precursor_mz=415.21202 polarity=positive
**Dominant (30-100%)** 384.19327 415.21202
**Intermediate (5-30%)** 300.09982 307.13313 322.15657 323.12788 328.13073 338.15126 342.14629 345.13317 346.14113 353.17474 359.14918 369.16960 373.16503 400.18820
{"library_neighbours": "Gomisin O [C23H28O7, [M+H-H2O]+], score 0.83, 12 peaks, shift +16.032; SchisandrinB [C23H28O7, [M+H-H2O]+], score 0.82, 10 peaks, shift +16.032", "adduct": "[M+H-H2O]+", "neutral_mass": "432.2148", "candidate_formulas": "C20H29ClN8O (+0.1 ppm), C24H32O7 (+1.2 ppm), C17H38ClFN4OS2 (-1.5 ppm), C17H30ClFN8O2 (-2.6 ppm), C15H29ClF4N8 (+3.1 ppm); 66 CHNOPSFCl formulas within 5 ppm", "formula": "C24H32O7", "fragments": "400.18820 C23H28O6+, 384.19327 C23H28O5+, 369.16960 C22H25O5+, 359.14918 C20H23O6+, 346.14113 C19H22O6+, 342.14629 C20H22O5+, 338.15126 C21H22O4+, 322.15657 C21H22O3+", "rdbe": "9", "instrument": "Orbitrap ID-X, MSn scans merged into one pseudo-MS2", "collision_energy": "NCE 20/30/40/60 merged"}
